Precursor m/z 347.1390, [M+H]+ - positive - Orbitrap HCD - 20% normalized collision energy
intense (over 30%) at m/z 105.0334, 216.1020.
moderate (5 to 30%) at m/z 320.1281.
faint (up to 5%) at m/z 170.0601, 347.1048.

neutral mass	346.1317
neutral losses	CHN (hydrogen cyanide) to 320.1281
formula	C21H18N2O3
rdbe	14
smiles	CCOC(=O)CC1(C#N)c2ccccc2C=CN1C(=O)c1ccccc1
name	ethyl(2-benzoyl-1-cyano-1,2-dihydro-1-isoquinolinyl)acetate
